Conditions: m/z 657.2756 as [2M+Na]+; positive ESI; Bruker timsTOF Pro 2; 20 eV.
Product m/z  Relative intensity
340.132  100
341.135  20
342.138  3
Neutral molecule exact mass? 317.1427
Molecular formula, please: C18H20FNO3
What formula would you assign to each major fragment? 340.132 C18H20FNNaO3+
